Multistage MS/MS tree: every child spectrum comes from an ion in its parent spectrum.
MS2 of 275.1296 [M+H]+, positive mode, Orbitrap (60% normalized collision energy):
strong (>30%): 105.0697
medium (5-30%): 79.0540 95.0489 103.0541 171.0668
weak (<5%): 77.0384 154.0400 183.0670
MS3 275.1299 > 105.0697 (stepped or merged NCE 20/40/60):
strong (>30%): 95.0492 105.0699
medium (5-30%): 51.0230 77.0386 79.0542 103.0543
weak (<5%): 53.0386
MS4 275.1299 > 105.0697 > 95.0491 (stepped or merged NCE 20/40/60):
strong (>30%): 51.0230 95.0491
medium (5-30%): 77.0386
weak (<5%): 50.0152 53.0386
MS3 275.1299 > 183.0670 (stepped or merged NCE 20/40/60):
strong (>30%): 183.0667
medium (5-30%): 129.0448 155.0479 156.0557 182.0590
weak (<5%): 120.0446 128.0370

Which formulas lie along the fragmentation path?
C17H15N4+ -(C9H6N4)-> C8H9+
C17H15N4+ -(C7H8)-> C10H7N4+
{"formula": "C17H14N4", "smiles": "N#Cc1ccc2ncnc(NCCc3ccccc3)c2c1", "name": "Senexin A"}
